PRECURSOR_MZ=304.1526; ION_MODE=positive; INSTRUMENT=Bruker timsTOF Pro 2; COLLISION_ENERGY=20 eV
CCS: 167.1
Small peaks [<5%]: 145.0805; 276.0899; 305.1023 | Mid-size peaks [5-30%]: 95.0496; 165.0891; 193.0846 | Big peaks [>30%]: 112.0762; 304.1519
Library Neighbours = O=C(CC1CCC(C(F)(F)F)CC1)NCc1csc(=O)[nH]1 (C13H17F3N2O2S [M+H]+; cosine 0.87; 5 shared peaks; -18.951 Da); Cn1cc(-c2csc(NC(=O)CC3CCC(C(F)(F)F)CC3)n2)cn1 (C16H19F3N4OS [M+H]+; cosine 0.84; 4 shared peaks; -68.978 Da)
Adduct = [M+H-CH3OH]+
Candidate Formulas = C16H24F3NO3 (+2.1 ppm), C14H29N3O2S2 (+4.2 ppm), C18H25NO5 (-5.2 ppm), C11H25N7O3S (-7.2 ppm), C16H30ClNO2S (+8.8 ppm); 30 CHNOPSFCl formulas within 10 ppm
Formula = C16H24F3NO3
Fragments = 193.0846 C9H12F3O+; 112.0762 C6H10NO+; 95.0496 C6H7O+
Groups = ester, amide, methoxy, trifluoromethyl
Name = methyl 2-{2-[4-(trifluoromethyl)cyclohexyl]acetamido}cyclopentane-1-carboxylate
Smiles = COC(=O)C1CCCC1NC(=O)CC1CCC(C(F)(F)F)CC1
